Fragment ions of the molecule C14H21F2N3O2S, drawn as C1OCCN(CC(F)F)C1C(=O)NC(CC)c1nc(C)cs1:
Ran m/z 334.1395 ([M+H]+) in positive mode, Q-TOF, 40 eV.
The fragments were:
Big peaks: m/z 150.073
Mid-size peaks: m/z 120.062, 122.078, 140.053
Small peaks: m/z 94.047
